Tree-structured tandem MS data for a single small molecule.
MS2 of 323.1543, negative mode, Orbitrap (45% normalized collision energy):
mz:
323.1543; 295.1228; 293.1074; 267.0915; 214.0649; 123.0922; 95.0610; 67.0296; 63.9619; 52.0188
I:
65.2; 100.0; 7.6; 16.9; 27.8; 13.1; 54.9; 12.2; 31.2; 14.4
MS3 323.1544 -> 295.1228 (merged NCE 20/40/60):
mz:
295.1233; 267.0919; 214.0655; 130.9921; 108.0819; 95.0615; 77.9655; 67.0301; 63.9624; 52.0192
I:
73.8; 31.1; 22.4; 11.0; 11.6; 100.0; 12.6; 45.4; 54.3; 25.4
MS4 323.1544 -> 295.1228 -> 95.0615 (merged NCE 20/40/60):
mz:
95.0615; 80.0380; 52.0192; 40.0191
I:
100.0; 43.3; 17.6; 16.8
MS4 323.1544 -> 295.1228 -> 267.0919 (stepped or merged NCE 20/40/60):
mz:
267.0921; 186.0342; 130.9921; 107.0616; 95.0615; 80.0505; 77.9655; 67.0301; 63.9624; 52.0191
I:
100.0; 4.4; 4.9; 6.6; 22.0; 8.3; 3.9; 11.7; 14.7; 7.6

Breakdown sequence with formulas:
C15H23N4O2S- -(C2H4)-> C13H19N4O2S- -(C8H12N2O2S)-> C5H7N2-
C15H23N4O2S- -(C2H4)-> C13H19N4O2S- -(C2H4)-> C11H15N4O2S-
- PRECURSOR_TYPE: [M-H]-
- Formula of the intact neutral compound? C15H24N4O2S
- Predicted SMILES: O=S(=O)(NC1CCNC12CCC2)c1ccnn1CC1CCC1
